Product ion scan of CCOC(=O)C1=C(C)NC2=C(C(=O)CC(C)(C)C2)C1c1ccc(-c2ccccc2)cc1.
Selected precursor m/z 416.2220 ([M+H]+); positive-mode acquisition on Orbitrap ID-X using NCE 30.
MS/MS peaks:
over 30%: [262.1443 [C15H20NO3+]]
5 to 30%: [234.1131 [C13H16NO3+]]
up to 5%: [119.0855 [C9H11+]]
